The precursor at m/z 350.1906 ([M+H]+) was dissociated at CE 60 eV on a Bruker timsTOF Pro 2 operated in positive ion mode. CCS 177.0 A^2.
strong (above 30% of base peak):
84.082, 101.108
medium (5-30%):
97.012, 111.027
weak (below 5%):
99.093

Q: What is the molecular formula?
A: C18H27N3O2S
Q: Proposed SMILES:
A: CN1CCN(C(=O)C2(NC(=O)CCc3ccsc3)CCCC2)CC1
